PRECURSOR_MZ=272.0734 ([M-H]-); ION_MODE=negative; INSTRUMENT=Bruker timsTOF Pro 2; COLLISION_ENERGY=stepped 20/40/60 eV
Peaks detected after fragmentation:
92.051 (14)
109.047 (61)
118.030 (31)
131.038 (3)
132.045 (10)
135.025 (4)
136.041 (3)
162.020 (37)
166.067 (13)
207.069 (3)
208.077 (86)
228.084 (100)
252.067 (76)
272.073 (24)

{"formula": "C15H12FNO3", "smiles": "O=C(Cc1ccccc1F)Nc1ccc(C(=O)O)cc1"}
